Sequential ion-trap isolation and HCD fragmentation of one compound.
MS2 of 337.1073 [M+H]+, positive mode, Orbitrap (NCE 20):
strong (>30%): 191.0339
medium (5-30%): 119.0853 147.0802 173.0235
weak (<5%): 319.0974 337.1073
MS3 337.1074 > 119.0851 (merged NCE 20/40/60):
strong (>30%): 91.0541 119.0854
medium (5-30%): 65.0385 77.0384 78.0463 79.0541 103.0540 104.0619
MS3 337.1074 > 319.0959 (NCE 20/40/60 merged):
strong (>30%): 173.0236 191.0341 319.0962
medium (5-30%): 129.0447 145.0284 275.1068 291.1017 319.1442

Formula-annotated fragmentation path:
C20H17O5+ -(C11H6O5)-> C9H11+
C20H17O5+ -(H2O)-> C20H15O4+
Question: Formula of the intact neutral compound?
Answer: C20H16O5
Question: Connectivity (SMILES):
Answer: Cc1ccc(C(=O)COC(=O)c2cc3ccccc3oc2=O)cc1C
